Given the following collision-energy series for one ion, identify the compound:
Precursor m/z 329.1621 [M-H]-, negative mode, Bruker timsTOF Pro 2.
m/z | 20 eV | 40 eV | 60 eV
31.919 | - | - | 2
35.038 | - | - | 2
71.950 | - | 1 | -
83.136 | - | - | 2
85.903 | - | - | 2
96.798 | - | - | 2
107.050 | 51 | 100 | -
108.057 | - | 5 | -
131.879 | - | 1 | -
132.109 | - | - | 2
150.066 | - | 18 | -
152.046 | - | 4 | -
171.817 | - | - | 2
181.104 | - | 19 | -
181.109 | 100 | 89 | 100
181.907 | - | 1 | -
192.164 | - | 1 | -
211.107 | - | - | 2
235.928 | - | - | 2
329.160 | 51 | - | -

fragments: 181.109 C8H13N4O-; 150.066 C7H8N3O-; 107.050 C7H7O-
formula: C17H22N4O3
smiles: Cc1ccccc1OCC(=O)N(C)CC1OCCC1c1ncn[nH]1
